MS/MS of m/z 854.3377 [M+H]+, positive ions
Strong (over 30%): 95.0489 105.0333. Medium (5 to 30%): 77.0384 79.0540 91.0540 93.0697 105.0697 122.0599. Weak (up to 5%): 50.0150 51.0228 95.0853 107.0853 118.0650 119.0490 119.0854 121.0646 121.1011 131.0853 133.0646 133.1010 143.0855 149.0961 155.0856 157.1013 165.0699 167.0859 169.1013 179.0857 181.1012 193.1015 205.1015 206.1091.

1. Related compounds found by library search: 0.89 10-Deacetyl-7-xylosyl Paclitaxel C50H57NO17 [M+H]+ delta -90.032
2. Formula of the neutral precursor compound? C47H51NO14
3. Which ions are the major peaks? 122.0599 C7H8NO+, 105.0333 C7H5O+, 95.0489 C6H7O+, 91.0540 C7H7+, 77.0384 C6H5+
4. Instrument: Orbitrap ID-X
5. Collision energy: NCE 60%
